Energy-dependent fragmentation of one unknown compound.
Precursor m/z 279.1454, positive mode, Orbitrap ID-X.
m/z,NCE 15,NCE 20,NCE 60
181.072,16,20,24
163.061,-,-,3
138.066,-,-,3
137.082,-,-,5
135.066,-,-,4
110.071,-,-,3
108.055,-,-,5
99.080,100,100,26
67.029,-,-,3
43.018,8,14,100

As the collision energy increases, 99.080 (C6H11O+) gives way to 43.018 (C2H3O+) as the dominant ion.
So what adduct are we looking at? [M+H]+. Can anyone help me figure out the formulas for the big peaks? 181.072 C7H9N4O2+; 99.080 C6H11O+; 43.018 C2H3O+. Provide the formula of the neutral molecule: C13H18N4O3. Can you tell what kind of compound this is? Organoheterocyclic compounds / Imidazopyrimidines. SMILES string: CC(=O)CCCCOc1nc(=O)n(C)c2ncn(C)c12.
